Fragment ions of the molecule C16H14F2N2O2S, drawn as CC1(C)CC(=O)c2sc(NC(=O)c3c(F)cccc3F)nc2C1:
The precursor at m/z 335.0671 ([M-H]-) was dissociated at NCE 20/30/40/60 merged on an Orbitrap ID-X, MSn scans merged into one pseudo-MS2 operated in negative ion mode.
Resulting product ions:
strong (>30%): 73.008 299.030 315.061
medium (5-30%): 57.976 93.015 96.004 111.028 113.020 151.998 191.008 233.019 239.063 273.050 335.067
weak (<5%): 266.050 267.058
